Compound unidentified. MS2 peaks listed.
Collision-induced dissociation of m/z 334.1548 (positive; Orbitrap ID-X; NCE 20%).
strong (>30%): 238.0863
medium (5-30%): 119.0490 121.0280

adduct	[M+H]+
neutral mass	333.1477
precursor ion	C20H20N3O2+
fragments	238.0863 C15H12NO2+, 119.0490 C8H7O+
formula	C20H19N3O2
rdbe	13
groups	amide; benzene ring; pyrazole
smiles	Cc1cccc(C(=O)Nc2ccc(C(=O)n3nc(C)cc3C)cc2)c1
name	N-{4-[(3,5-dimethyl-1H-pyrazol-1-yl)carbonyl]phenyl}-3-methylbenzamide
